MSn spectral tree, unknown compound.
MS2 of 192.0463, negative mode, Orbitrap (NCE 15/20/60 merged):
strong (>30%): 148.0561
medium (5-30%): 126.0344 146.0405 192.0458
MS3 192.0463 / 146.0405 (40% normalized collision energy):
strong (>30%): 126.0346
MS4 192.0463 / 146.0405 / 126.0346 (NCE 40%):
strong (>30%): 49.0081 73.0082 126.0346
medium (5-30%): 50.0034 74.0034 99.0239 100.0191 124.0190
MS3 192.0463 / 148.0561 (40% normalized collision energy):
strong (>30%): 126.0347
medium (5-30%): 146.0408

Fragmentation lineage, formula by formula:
C10H7FNO2-, minus CH2O2 gives C9H5FN-, minus FH gives C9H4N-
C10H7FNO2-, minus CO2 gives C9H7FN-
- Which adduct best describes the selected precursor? [M-H]-
- What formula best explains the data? C10H8FNO2
- Structural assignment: O=C(O)Cc1c[nH]c2ccc(F)cc12
- Which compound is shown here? 5-Fluoroindole-3-acetic acid
